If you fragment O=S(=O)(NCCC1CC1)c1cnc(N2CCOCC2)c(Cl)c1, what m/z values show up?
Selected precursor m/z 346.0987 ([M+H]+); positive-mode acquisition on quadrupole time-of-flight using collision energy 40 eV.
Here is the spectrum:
Mass: 78.0345,86.0609,105.0456,111.9958,114.0115,127.0066,129.0224,139.0068,140.0146,141.0225,143.0016,145.0174,156.0098,157.0172,190.9686,196.0772,202.9687,204.9840,213.0802,290.0371
norm. int.: 24,696,48,58,107,106,124,38,254,999,22,40,139,495,50,99,32,635,102,741
CCS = 183.1
